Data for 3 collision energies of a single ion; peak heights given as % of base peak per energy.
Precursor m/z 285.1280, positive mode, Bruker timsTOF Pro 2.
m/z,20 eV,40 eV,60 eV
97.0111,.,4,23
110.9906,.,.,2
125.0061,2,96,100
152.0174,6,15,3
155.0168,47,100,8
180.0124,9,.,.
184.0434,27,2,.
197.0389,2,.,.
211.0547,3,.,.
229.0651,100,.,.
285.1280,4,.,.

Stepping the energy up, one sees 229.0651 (C9H13N2O3S+) lose its lead to 125.0061 (C6H5OS+).
Adduct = [M+H]+
Fragments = 229.0651 C9H13N2O3S+; 184.0434 C8H10NO2S+; 155.0168 C7H7O2S+; 152.0174 C7H6NOS+; 125.0061 C6H5OS+; 97.0111 C5H5S+
Formula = C13H20N2O3S
Smiles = COC(=O)c1sccc1CN(CC(N)=O)C(C)(C)C
Name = methyl 3-{[tert-butyl(carbamoylmethyl)amino]methyl}thiophene-2-carboxylate
